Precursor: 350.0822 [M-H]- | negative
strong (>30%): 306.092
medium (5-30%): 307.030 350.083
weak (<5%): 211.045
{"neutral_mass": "351.0889", "formula": "C15H17N3O5S", "precursor_ion": "C15H16N3O5S-", "fragments": "307.030 C12H9N3O5S-; 306.092 C14H16N3O3S-", "neutral_losses": "CO2 (carbon dioxide) to 306.092", "smiles": "Cn1ncc(NS(=O)(=O)c2ccc3c(c2)CC(C)(C)O3)c1C(=O)O", "instrument": "Bruker timsTOF Pro 2", "collision_energy": "20 eV", "ccs": "173.3"}
